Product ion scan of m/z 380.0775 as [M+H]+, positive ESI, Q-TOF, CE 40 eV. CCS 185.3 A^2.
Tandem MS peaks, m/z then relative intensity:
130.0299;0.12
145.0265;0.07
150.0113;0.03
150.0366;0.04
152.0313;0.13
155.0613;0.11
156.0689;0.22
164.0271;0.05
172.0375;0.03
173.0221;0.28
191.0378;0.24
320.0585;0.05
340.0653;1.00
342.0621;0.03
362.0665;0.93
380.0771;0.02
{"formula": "C18H13ClF3N3O", "smiles": "Cc1cc(NC(=O)c2ccccc2C(F)(F)F)nn1-c1ccc(Cl)cc1"}
